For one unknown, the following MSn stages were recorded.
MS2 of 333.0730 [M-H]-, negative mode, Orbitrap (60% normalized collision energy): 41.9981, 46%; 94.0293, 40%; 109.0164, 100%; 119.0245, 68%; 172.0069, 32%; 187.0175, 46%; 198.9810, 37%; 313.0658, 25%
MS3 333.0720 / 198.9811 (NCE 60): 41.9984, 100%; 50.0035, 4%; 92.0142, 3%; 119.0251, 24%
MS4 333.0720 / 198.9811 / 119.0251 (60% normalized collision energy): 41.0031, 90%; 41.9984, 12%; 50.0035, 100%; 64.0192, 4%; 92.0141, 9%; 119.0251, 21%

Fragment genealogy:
C13H15F2N2O4S-, minus C7H12F2 gives C6H3N2O4S-
Formula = C13H16F2N2O4S
Smiles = COc1ccc(S(=O)(=O)NC(=O)C2CCC(F)(F)CC2)cn1
